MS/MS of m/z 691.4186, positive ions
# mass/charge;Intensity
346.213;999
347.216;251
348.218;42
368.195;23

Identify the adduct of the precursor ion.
[2M+H]+
Top-ranked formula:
C19H27N3O3
Elemental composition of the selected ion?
C38H55N6O6+
MS2 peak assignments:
346.213 C19H28N3O3+
Instrument:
Bruker timsTOF Pro 2
Collision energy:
20 eV
Collision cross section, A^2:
277.9
